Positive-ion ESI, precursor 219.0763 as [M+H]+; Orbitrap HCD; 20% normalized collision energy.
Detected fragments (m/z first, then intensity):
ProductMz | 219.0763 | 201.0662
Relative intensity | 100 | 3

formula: C11H10N2O3
smiles: COc1cccc(-n2ccc(C(=O)O)n2)c1
name: 1-(3-methoxyphenyl)-1H-pyrazole-3-carboxylic acid
